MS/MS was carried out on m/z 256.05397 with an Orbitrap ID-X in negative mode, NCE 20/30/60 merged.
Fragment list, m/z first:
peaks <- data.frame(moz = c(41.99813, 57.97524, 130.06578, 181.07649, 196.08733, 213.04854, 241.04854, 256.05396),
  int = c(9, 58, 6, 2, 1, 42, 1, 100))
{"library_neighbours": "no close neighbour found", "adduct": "[M-H]-", "candidate_formulas": "C8H11F4N3S (+1.0 ppm), C14H12NO2P (+2.6 ppm), C13H11N3OS (-4.0 ppm), C13H8FN3O2 (+4.6 ppm); 12 CHNOPSFCl formulas within 5 ppm", "formula": "C13H11N3OS", "smiles": "CC1=Nc2ccccc2C1=Cc1[nH]c(=S)[nH]c1O", "name": "PKG drug G1"}
